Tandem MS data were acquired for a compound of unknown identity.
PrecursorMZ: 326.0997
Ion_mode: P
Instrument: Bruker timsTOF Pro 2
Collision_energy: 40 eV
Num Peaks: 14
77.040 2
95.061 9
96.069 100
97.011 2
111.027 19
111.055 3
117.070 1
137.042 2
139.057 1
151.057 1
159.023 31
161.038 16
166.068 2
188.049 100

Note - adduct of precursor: [M+H]+. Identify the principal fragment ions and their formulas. 161.038 C5H9N2O2S+, 111.027 C6H7S+, 96.069 C5H8N2+, 95.061 C5H7N2+. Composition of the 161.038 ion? C5H9N2O2S+. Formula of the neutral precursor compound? C14H19N3O2S2. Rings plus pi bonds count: 7. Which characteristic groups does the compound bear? sulfonamide, thiophene, pyrazole. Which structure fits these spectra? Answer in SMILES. CCC1c2ccsc2CCN1S(=O)(=O)c1cnn(C)c1C.
